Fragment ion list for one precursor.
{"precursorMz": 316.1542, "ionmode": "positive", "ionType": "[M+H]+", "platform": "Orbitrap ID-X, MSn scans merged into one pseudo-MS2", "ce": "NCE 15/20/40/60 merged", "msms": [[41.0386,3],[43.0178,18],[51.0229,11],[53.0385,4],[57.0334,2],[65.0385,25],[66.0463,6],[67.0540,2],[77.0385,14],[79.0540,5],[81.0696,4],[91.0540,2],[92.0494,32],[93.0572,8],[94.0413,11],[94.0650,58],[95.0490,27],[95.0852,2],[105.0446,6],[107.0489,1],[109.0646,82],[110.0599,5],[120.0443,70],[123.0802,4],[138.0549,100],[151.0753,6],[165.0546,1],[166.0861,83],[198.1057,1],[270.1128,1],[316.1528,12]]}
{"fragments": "166.0861 C9H12NO2+, 138.0549 C7H8NO2+, 120.0443 C7H6NO+, 109.0646 C7H9O+, 95.0490 C6H7O+, 94.0650 C6H8N+, 92.0494 C6H6N+, 65.0385 C5H5+", "formula": "C18H21NO4", "smiles": "CCOC(=O)c1ccc(NC(=O)CCc2ccc(CC)o2)cc1"}
